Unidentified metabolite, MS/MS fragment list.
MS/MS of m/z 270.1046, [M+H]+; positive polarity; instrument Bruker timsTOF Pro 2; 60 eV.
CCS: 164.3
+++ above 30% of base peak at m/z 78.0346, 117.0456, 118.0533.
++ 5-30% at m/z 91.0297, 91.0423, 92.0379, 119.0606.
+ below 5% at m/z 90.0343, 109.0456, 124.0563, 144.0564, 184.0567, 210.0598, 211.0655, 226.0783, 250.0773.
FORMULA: C15H12FN3O
GROUPS: amide, benzene ring, pyridine, imidazole, aryl fluoride
SMILES: Cc1cc(F)ccc1NC(=O)c1ccc2nccn2c1
NAME: N-(4-fluoro-2-methylphenyl)imidazo[1,2-a]pyridine-6-carboxamide
